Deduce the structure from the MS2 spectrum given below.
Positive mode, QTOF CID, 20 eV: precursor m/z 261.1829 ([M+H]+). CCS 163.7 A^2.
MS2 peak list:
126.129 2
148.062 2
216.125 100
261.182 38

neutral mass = 260.1749
precursor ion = C13H21N6+
fragments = 216.125 C11H14N5+
neutral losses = C2H7N (dimethylamine or ethylamine) to 216.125
formula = C13H20N6
rdbe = 7
groups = tertiary amine, piperidine, pyrazole, pyrimidine
smiles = CN(C)CC1CCN(c2ncnc3[nH]ncc23)CC1
